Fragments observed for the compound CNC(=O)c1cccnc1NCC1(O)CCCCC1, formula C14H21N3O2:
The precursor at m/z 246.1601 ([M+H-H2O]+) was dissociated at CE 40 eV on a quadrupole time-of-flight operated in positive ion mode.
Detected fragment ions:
67.0545; I=13
78.0339; I=9
81.0699; I=11
93.0452; I=26
93.0695; I=9
95.0857; I=37
106.0291; I=25
121.0400; I=100
133.0402; I=60
135.0554; I=22
147.0559; I=19
159.0559; I=24
164.0813; I=8
215.1179; I=23
